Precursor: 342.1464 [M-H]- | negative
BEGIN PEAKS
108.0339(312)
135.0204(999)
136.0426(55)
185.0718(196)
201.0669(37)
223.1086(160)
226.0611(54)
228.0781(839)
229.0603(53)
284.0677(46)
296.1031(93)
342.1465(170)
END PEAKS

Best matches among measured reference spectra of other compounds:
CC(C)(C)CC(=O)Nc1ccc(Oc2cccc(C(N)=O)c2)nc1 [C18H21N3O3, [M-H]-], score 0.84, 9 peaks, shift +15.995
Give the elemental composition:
C18H21N3O4
Assigned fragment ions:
228.0781 C12H10N3O2-, 135.0204 C6H3N2O2-, 108.0339 C5H4N2O-
Contained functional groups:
amide, benzene ring, pyridine
SMILES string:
CCOC(CC)C(=O)Nc1ccc(Oc2cccc(C(N)=O)c2)nc1
Name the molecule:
3-{[5-(2-ethoxybutanamido)pyridin-2-yl]oxy}benzamide
MS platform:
Bruker timsTOF Pro 2
CE:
40 eV
Collision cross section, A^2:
189.0
